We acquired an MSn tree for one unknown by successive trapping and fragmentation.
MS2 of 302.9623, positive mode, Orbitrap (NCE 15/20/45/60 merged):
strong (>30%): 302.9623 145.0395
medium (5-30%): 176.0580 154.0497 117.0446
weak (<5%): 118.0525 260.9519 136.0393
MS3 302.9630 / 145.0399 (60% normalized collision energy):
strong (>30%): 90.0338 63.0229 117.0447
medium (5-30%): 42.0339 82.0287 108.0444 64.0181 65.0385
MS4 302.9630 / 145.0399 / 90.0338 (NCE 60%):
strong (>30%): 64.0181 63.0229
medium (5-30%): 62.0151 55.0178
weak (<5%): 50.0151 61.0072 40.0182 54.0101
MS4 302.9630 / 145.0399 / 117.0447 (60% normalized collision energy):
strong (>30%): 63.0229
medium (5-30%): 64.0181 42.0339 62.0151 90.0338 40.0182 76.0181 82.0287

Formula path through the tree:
C9H8IN2O2+, minus CH3IO gives C8H5N2O+, minus C2HNO gives C6H4N+
C9H8IN2O2+, minus CH3IO gives C8H5N2O+, minus CO gives C7H5N2+
Question: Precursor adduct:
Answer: [M+H]+
Question: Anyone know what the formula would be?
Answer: C9H7IN2O2
Question: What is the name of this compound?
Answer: Methyl 3-iodoimidazo[1,2-a]pyridine-6-carboxylate
Question: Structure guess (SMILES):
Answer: COC(=O)c1ccc2ncc(I)n2c1
